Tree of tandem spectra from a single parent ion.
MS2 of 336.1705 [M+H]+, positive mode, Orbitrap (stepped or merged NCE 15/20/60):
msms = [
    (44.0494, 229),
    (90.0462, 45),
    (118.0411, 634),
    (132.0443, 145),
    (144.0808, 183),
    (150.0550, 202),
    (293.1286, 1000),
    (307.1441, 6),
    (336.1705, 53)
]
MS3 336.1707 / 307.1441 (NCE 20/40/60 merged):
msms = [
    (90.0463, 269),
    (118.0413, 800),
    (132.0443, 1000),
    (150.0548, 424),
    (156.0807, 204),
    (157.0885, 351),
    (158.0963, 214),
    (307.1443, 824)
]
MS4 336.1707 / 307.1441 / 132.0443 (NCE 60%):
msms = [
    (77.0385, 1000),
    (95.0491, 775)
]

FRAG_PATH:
C20H22N3O2+, minus CH3N gives C19H19N2O2+, minus C11H13NO gives C8H6NO+
Q: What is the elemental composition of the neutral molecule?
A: C20H21N3O2
Q: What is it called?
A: Tubastatin A
Q: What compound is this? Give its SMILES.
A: CN1CCc2c(c3ccccc3n2Cc2ccc(C(=O)NO)cc2)C1
